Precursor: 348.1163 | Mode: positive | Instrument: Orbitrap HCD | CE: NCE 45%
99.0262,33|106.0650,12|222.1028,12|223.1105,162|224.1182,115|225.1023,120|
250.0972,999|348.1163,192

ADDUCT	[M+H]+
FORMULA	C20H17N3OS
PRECURSOR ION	C20H18N3OS+
SMILES	Cc1ccc2nc(-c3ccc(NC(=O)Cc4cccs4)cc3)[nH]c2c1
